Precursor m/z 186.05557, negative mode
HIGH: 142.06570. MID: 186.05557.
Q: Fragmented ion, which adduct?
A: [M-H]-
Q: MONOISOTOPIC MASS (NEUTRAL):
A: 187.0633
Q: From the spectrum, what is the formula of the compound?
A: C11H9NO2
Q: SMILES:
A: Cc1cc(C(=O)O)c2ccccc2n1
Q: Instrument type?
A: Orbitrap ID-X, MSn scans merged into one pseudo-MS2
Q: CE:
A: NCE 15/20/40/60 merged
